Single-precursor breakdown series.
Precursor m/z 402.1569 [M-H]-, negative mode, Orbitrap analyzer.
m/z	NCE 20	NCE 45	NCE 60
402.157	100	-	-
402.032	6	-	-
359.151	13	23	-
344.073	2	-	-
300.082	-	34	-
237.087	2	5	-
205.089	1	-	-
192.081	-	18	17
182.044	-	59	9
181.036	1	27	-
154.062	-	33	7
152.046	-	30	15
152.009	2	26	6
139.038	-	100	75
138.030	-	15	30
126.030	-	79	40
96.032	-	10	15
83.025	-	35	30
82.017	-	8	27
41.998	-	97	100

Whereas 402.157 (C22H20N5O3-) is the most intense fragment under gentle conditions, 41.998 (CNO-) prevails under harsh ones.
fragments	359.151 C21H19N4O2-; 192.081 C14H10N-; 182.044 C6H6N4O3-; 181.036 C6H5N4O3-; 154.062 C6H8N3O2-; 152.046 C6H6N3O2-; 152.009 C5H2N3O3-; 139.038 C5H5N3O2-
formula	C22H21N5O3
smiles	Nc1c(C(=O)N2CCN(C3c4ccccc4-c4ccccc43)CC2)[nH]c(=O)[nH]c1=O
